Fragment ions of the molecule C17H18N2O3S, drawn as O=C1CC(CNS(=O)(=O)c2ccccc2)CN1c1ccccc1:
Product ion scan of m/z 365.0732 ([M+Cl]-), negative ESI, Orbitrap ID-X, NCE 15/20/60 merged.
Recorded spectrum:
92.0499; 13 | 141.0006; 6 | 156.0116; 81 | 329.0963; 100 [C17H17N2O3S-]
